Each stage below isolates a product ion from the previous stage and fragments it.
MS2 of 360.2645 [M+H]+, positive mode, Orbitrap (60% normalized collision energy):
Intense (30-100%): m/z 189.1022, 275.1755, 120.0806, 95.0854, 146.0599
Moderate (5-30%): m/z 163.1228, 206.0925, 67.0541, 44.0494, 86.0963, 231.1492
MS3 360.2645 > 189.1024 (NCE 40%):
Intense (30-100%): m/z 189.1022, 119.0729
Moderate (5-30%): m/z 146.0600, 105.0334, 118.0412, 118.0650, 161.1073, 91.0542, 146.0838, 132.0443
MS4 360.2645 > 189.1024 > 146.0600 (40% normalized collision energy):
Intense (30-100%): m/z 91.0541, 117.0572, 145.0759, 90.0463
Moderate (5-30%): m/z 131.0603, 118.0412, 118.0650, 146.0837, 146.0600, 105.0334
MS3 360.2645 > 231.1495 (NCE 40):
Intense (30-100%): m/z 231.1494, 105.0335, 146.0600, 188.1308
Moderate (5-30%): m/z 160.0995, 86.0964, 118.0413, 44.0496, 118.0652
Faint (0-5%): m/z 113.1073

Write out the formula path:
C21H34N3O2+ -(C10H21NO)-> C11H13N2O+ -(C2H5N)-> C9H8NO+
C21H34N3O2+ -(C7H15NO)-> C14H19N2O+
formula	C21H33N3O2
smiles	CC(C)N1CCN(c2ccc(C(=O)NCC3CCCCC3O)cc2)CC1
